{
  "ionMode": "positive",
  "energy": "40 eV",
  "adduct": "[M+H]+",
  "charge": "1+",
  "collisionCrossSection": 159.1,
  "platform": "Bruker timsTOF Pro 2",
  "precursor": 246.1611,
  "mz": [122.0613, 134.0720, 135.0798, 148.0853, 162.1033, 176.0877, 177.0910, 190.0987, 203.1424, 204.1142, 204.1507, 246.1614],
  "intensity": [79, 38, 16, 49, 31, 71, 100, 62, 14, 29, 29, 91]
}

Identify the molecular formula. C14H19N3O. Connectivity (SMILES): C1n2c(nnc2-c2cc(C)oc2C)CCC1(C)C.
